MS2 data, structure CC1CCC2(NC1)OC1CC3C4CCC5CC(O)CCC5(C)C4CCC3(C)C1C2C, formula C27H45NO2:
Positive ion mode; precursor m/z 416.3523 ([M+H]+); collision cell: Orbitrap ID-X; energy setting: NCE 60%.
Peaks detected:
#1 70.065 [30] (C4H8N+)
#2 105.070 [13] (C8H9+)
#3 107.086 [14] (C8H11+)
#4 119.086 [21] (C9H11+)
#5 124.112 [8] (C8H14N+)
#6 126.128 [10] (C8H16N+)
#7 133.101 [9] (C10H13+)
#8 145.101 [9] (C11H13+)
#9 147.117 [21] (C11H15+)
#10 159.117 [14] (C12H15+)
#11 161.133 [100] (C12H17+)
#12 255.211 [15] (C19H27+)
